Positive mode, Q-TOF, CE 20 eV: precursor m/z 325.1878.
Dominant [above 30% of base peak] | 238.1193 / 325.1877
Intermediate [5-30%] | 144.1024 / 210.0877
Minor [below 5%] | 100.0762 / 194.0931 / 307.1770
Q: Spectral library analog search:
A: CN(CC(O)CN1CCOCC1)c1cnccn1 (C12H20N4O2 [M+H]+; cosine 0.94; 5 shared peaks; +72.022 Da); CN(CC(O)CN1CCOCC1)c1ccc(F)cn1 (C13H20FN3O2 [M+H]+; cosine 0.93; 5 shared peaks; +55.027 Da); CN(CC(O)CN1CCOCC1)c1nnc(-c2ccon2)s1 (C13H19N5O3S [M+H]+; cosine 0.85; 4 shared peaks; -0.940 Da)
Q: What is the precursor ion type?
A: [M+H]+
Q: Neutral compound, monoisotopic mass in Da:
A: 324.1798
Q: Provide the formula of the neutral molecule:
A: C15H24N4O4
Q: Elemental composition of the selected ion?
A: C15H25N4O4+
Q: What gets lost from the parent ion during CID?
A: H2O (water) to 307.1770; C4H9NO (morpholine) to 238.1193
Q: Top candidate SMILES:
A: N1(CC(CO)Nc2ncc(C(=O)OCC)c(C)n2)CCOCC1
